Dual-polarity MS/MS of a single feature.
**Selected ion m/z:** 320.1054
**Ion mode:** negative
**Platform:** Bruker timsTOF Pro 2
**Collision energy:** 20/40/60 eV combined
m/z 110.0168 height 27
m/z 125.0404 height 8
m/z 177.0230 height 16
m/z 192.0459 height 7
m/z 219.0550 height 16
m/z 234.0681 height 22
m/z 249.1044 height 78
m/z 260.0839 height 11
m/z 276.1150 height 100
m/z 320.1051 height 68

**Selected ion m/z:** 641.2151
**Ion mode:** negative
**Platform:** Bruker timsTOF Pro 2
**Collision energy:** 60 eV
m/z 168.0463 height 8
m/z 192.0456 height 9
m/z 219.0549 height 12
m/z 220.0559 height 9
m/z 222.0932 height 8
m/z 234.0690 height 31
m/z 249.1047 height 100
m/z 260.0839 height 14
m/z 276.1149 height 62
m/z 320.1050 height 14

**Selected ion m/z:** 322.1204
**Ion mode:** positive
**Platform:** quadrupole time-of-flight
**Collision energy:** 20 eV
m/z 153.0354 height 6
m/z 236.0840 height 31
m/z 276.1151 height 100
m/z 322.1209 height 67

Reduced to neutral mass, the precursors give 321.1127 from 320.1054 as [M-H]-; 321.1112 from 641.2151 as [2M-H]-; 321.1131 from 322.1204 as [M+H]+.
- What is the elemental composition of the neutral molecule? C15H16FN3O4
- List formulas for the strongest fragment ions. from the [2M-H]- precursor, 320.1050 C15H15FN3O4-, 276.1149 C14H15FN3O2-, 260.0839 C13H11FN3O2-, 168.0463 C8H7FNO2-
- Give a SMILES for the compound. COc1cc(C(=O)Nc2cnn(C(C)(C)C(=O)O)c2)ccc1F
